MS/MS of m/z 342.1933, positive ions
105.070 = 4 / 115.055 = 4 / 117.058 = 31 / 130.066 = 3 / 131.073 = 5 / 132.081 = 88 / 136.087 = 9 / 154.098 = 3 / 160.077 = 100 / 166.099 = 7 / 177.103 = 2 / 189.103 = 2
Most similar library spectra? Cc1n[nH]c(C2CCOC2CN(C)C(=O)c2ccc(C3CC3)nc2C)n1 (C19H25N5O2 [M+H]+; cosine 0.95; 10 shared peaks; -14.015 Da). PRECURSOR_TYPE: [M+H]+. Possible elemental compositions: C15H24FN5O3 (-0.9 ppm), C18H23N5O2 (+2.5 ppm), C15H33ClNO3P (-7.7 ppm); 32 CHNOPSFCl formulas within 10 ppm. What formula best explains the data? C18H23N5O2. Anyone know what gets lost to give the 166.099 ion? C10H12N2O. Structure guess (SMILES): Cc1nnc(C2OCCC2CNC(=O)c2ccc(C3CC3)nc2C)[nH]1. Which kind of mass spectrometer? Bruker timsTOF Pro 2. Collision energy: 40 eV. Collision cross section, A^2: 188.2.
